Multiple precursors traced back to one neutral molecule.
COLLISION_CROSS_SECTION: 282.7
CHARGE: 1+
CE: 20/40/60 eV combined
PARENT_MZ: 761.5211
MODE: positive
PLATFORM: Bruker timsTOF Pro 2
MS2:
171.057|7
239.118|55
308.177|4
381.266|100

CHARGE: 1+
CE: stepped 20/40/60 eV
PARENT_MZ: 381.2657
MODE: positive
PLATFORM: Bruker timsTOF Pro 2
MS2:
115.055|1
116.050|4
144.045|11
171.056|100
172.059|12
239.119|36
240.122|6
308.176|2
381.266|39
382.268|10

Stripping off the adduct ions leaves 380.2569 from 761.5211 as [2M+H]+; 380.2584 from 381.2657 as [M+H]+.
1. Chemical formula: C23H32N4O
2. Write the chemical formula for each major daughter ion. from the [2M+H]+ precursor, 381.266 C23H33N4O+, 308.177 C19H22N3O+, 239.118 C15H15N2O+, 171.057 C10H7N2O+
3. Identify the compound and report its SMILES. CCN(CC)C1CCN(C(=O)c2cnn(C3CCCC3)c2-c2ccccc2)C1
4. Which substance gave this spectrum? 1-(1-cyclopentyl-5-phenyl-1H-pyrazole-4-carbonyl)-N,N-diethylpyrrolidin-3-amine
